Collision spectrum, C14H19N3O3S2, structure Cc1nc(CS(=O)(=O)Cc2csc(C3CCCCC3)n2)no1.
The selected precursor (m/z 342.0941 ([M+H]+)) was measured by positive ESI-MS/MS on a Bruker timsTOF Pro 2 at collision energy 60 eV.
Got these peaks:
HIGH (30-100%): [181.0929 70.9950 98.0065 180.0850 83.0859]
MID (5-30%): [110.0967 138.0382 100.0219 148.1130 112.0220 152.0539 125.0301 99.0140 126.0381 146.0970]
LOW (0-5%): [147.1041 106.0654 179.0772]
